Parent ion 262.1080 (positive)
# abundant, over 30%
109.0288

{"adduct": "[M+H]+", "candidate_formulas": "C7H15N7O2S (-0.3 ppm), C6H17ClFN5O3 (+1.3 ppm), C7H12F5N5 (-2.2 ppm), C14H15NO4 (+2.4 ppm); 18 CHNOPSFCl formulas within 10 ppm", "formula": "C14H15NO4", "smiles": "COc1ccc(OC)c(NC(=O)c2ccc(C)o2)c1", "instrument": "Bruker timsTOF Pro 2", "collision_energy": "40 eV", "ccs": "156.1"}
